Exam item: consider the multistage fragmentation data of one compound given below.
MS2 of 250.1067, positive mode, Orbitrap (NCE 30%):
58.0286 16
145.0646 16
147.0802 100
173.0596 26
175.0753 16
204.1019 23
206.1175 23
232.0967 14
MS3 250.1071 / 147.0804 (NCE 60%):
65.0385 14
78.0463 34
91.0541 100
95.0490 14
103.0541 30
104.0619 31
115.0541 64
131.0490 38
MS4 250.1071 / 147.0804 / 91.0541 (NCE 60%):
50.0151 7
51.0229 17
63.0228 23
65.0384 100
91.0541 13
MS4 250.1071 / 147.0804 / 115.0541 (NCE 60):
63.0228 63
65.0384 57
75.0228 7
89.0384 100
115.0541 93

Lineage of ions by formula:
C13H16NO4+, minus C3H5NO3 gives C10H11O+, minus C3H4O gives C7H7+
C13H16NO4+, minus C3H5NO3 gives C10H11O+, minus CH4O gives C9H7+
Which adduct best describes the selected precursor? [M+H]+
What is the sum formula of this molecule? C13H15NO4
What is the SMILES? COc1ccc(C2C(C(=O)O)CC(=O)N2C)cc1
